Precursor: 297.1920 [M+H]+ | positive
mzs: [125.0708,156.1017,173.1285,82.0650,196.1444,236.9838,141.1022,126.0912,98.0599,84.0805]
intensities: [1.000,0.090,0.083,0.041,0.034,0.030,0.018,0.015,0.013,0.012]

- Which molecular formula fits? C14H24N4O3
- m/z 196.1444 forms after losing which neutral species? C4H7NO2
- 2D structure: CON1CCC(CC(=O)NC(C)c2nn(C)cc2O)CC1
- Instrument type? Orbitrap ID-X
- Collision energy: NCE 30
